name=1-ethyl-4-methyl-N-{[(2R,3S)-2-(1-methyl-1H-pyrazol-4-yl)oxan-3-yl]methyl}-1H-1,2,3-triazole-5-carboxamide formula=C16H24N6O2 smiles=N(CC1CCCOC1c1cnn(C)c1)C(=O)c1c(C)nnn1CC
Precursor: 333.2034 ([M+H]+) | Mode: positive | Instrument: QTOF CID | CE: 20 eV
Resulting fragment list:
large, over 30% at m/z 333.2040 [C16H25N6O2+] 179.1185 [C10H15N2O+] 167.1185 [C9H15N2O+].
medium, 5 to 30% at m/z 167.0935 [C7H11N4O+] 161.1079 [C10H13N2+] 138.0668 [C6H8N3O+] 135.0924 [C8H11N2+] 97.0657 [C6H9O+].
small, up to 5% at m/z 251.1512 [C12H19N4O2+] 155.0931 [C6H11N4O+] 95.0612 [C5H7N2+].
CCS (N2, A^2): 179.0
